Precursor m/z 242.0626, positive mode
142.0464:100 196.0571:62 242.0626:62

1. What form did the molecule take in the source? [M+H]+
2. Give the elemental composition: C11H9F2NO3
3. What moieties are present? carboxylic acid; lactam; benzene ring; aryl fluoride
4. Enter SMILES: O=C(O)C1CC(=O)N(c2c(F)cccc2F)C1
5. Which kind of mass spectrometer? Orbitrap ID-X
6. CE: 20% (normalized)
